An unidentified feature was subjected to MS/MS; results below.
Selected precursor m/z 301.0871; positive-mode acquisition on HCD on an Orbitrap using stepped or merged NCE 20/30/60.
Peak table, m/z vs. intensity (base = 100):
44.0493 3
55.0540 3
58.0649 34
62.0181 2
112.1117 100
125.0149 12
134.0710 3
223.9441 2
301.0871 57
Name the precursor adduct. [M+H]+. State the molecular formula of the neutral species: C14H18Cl2N2O. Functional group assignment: amide, tertiary amine, benzene ring, aryl chloride. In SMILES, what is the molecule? c1cc(Cl)c(NC(=O)CN2CCCCCC2)cc1Cl.
